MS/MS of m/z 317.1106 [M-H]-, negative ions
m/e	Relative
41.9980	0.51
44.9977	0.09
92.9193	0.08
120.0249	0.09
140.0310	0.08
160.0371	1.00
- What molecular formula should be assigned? C14H17F3N2O3
- Identify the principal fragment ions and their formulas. 160.0371 C7H5F3N-; 140.0310 C7H4F2N-; 120.0249 C7H3FN-; 41.9980 CNO-
- For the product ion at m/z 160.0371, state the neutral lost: C7H11NO3
- Diagnostic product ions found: 41.9980 = cyanate
- SMILES: O=C(NCC1(O)CCOCC1)Nc1ccccc1C(F)(F)F
- Instrument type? Orbitrap ID-X
- CE: NCE 60
